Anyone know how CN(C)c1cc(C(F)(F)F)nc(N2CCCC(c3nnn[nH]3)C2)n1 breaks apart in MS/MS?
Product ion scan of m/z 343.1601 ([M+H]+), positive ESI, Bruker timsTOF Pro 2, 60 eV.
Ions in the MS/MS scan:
above 30% of base peak: m/z 161.033 [C6H4F3N2+], 165.064, 170.053 [C7H6F2N3+], 190.059 [C7H7F3N3+], 219.086 [C8H10F3N4+], 245.101 [C10H12F3N4+]
5-30%: m/z 134.021, 138.052, 143.042, 163.048, 176.043 [C6H5F3N3+], 199.079 [C8H9F2N4+], 207.085 [C7H10F3N4+], 231.085 [C9H10F3N4+], 233.101 [C9H12F3N4+], 270.096
Collision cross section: 171.9
